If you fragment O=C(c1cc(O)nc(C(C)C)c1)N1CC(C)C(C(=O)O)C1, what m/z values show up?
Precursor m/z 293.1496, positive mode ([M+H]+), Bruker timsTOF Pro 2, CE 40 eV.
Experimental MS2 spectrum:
strong (>30%): 91.054 93.070 136.076 [C8H10NO+] 164.071 [C9H10NO2+] 293.150 [C15H21N2O4+]
medium (5-30%): 108.081 [C7H10N+] 118.065 [C8H8N+] 119.050 [C8H7O+] 123.068 [C7H9NO+] 128.071 [C6H10NO2+] 138.091 [C8H12NO+] 146.060 [C9H8NO+] 277.119 [C14H17N2O4+] 278.126 [C14H18N2O4+]
CCS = 173.2
